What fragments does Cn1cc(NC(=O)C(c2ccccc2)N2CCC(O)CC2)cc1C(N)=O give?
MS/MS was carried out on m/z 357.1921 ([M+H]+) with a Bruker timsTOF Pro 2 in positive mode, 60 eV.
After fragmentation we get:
abundant, 30-100%: 91.0549 [C7H7+],138.0666 [C6H8N3O+],185.1076 [C12H13N2+] | less abundant, 5-30%: 115.0546 [C9H7+],142.0659 [C10H8N+],144.0809 [C10H10N+],150.0665 [C7H8N3O+],169.0775 [C11H9N2+],183.0924 [C12H11N2+],190.1231 [C12H16NO+],211.0869 [C13H11N2O+],228.1135 [C13H14N3O+]
